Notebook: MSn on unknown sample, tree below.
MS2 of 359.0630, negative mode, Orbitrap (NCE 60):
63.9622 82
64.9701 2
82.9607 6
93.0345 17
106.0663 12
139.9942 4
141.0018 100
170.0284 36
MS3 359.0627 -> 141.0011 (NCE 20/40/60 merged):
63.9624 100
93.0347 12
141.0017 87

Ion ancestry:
C13H13F2N4O4S- -(C7H8F2N4O2)-> C6H5O2S-
Adduct: [M-H]-
Formula: C13H14F2N4O4S
Smiles: CN(Cc1ncnn1CC(F)F)S(=O)(=O)c1ccc(C(=O)O)cc1
